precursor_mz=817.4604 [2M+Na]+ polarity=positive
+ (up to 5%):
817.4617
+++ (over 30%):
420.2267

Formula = C23H31N3O3
Fragments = 420.2267 C23H31N3NaO3+
Instrument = Bruker timsTOF Pro 2
Collision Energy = 20 eV
Ccs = 281.7
